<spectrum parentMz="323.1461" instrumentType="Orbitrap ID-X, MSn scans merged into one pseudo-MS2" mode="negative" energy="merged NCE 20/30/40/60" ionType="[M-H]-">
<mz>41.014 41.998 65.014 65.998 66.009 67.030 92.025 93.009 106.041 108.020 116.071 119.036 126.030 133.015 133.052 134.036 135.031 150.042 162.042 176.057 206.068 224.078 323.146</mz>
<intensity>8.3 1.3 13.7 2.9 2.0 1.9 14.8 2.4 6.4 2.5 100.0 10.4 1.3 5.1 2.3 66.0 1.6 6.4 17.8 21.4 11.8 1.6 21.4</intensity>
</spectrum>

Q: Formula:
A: C13H20N6O4
Q: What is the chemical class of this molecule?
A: Carboxylic acids and derivatives / Amino acids, peptides, and analogues
Q: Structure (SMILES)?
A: CC(C)C(N)C(=O)OCCOCn1cnc2c(=O)nc(N)[nH]c21
Q: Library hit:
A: Valacyclovir
